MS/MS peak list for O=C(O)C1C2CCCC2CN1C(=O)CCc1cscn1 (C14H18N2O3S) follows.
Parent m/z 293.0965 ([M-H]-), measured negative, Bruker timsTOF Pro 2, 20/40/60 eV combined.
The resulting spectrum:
| m/z | rel. int. |
|---|---|
| 293.096 | 52 |
| 249.107 | 4 |
| 222.096 | 6 |
| 154.087 | 100 |
| 138.002 | 8 |
| 110.007 | 3 |
| 82.995 | 3 |
